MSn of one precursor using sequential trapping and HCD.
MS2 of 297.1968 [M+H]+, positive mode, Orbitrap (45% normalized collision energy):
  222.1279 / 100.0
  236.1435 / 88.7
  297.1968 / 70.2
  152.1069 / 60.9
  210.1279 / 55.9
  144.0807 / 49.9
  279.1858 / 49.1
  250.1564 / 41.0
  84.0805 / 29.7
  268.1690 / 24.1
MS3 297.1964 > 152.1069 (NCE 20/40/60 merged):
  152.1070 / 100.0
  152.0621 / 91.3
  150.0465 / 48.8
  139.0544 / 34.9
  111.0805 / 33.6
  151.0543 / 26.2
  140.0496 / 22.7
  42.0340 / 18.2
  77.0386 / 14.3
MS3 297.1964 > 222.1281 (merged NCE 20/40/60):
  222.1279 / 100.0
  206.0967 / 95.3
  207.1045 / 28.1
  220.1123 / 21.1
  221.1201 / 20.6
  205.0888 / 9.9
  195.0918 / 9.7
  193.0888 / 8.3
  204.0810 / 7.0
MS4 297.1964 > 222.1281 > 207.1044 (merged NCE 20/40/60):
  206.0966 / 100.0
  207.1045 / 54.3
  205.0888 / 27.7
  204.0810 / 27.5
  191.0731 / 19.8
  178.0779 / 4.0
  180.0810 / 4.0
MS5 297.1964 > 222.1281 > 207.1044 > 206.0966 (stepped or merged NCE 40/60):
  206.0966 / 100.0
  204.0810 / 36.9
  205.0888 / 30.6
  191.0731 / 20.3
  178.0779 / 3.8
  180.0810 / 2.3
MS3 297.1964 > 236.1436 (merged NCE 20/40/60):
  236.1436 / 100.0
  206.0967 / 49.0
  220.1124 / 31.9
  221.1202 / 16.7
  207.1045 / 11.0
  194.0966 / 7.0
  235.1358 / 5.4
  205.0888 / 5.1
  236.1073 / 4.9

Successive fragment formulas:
C19H25N2O+ -(C10H11N)-> C9H14NO+
C19H25N2O+ -(C3H9NO)-> C16H16N+ -(CH3)-> C15H13N+ -(H)-> C15H12N+
C19H25N2O+ -(C2H7NO)-> C17H18N+
Question: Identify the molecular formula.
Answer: C19H24N2O
Question: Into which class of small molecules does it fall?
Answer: Eburnan-type alkaloids
Question: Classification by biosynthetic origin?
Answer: Alkaloids / Tryptophan alkaloids
Question: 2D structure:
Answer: CCC12CCCN3CCc4c(n(c5ccccc45)C(O)C1)C32
Question: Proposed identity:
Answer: 14-Isoeburnamine
Question: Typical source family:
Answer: Apocynaceae
